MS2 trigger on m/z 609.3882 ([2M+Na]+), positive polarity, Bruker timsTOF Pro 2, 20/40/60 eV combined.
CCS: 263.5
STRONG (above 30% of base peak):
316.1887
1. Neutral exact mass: 293.1991
2. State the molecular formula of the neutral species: C17H27NO3
3. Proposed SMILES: O=C(NC(CC1CCCCC1)C(=O)O)C1CCC2CC2C1
